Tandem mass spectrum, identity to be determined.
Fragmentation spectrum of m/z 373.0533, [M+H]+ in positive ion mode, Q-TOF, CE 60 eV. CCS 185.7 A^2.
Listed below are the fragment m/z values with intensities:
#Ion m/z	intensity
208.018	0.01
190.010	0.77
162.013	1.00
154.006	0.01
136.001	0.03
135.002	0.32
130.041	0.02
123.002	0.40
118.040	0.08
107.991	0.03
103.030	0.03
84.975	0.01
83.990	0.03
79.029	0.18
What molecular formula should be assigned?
C17H13ClN4O2S
What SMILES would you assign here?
CC1CN(C(=O)c2csc(-c3cnccn3)n2)c2cccc(Cl)c2O1
